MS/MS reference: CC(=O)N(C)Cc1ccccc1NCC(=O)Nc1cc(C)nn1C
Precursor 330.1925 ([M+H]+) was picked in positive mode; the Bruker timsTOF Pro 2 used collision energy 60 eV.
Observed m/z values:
<x>91.0549 138.0672 124.0879 118.0661 128.0506 106.0656 112.0882 183.0800 117.0579 120.0818 130.0655 95.0609 157.0773 110.0726 198.1018 97.0644 182.0730 77.0392</x>
<ab>100 72 68 49 32 28 22 18 15 15 13 11 9 8 8 7 7 5</ab>
CCS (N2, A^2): 179.5
